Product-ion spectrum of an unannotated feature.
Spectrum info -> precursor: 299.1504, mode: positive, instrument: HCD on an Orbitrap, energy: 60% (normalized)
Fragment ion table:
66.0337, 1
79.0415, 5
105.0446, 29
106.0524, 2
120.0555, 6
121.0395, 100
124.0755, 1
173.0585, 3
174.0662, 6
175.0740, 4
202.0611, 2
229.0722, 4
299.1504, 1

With [M+H]+ as the ion type, we get M = 299.1504 - 1.0073 = 298.1431.
The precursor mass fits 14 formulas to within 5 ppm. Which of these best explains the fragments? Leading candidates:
C16H18N4O2 +0.5 ppm, 100%
C9H18N10S -1.8 ppm, 30%
C10H24Cl2N6 -2.8 ppm, 65%
C13H19FN4O3 -3.3 ppm, 91%
C11H19ClN8 +3.4 ppm, 96%
m/z 124.0755 unexplained by C11H19ClN8; explained by C16H18N4O2 as C7H10NO+.
The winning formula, C16H18N4O2, shows a +0.5 ppm deviation and RDBE 10.
Proposed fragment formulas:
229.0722 C11H9N4O2+, loss of C5H10
175.0740 C9H9N3O+, loss of C7H10NO
174.0662 C9H8N3O+, loss of C7H11NO
120.0555 C6H6N3+, loss of C10H13NO2
79.0415 C5H5N+, loss of C11H14N3O2
Everything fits C1CNC(=O)C1(c1nc(-c2ccncc2)no1)C1CCCC1, a C16H18N4O2 molecule.
